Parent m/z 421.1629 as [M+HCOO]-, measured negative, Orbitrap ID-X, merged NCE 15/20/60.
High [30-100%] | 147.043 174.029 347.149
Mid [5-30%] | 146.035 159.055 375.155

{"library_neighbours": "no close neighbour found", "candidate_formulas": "C20H20N6O2 (-0.2 ppm), C22H23F3O2 (-0.8 ppm), C19H30ClFO2S (+2.1 ppm), C10H26F2N8OS2 (+2.1 ppm), C14H31Cl2FN4S (+4.4 ppm); 49 CHNOPSFCl formulas within 5 ppm", "formula": "C20H20N6O2", "rdbe": "14", "groups": "amide, methoxy, benzene ring, indole", "smiles": "COc1ccc(NC(=O)CCCc2c[nH]c3ccccc23)cc1-n1cnnn1"}
